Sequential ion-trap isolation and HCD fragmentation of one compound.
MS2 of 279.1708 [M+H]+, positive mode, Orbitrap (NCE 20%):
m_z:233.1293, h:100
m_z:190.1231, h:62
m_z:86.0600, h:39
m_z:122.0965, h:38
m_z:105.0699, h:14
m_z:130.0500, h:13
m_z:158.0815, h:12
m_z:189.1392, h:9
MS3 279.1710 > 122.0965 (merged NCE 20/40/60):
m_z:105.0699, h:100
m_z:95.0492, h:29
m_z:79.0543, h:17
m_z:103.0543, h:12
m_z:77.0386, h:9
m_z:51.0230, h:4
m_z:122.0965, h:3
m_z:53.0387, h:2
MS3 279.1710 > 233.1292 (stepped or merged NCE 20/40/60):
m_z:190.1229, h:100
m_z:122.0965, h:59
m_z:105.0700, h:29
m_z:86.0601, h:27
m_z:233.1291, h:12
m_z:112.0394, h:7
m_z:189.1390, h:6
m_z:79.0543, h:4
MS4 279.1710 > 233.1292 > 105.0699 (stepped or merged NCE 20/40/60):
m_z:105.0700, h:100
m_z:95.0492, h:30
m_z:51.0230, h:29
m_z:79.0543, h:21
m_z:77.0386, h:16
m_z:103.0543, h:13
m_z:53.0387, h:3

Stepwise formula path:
C15H23N2O3+ -(C7H11NO3)-> C8H12N+
C15H23N2O3+ -(C2H6O)-> C13H17N2O2+ -(C5H8N2O2)-> C8H9+
Chemical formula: C15H22N2O3
What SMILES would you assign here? CCOC(=O)NCCCC(=O)NCCc1ccccc1
Identify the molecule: santacruzamate A
